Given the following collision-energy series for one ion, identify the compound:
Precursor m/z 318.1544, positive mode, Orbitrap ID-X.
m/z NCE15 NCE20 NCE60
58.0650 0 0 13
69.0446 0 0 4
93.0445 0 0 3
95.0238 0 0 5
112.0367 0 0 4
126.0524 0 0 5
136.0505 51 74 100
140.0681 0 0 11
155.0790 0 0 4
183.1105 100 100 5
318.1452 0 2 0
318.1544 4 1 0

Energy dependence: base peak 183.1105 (C7H14F3N2+) at low CE -> 136.0505 (C6H6N3O+) at high CE.
Q: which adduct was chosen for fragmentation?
[M+H]+
Peak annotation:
183.1105 C7H14F3N2+, 140.0681 C5H9F3N+, 136.0505 C6H6N3O+, 58.0650 C3H8N+
Formula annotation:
C13H18F3N5O
Tentative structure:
Cc1nccc(NC(=O)N2CCCN(CC(F)(F)F)CC2)n1
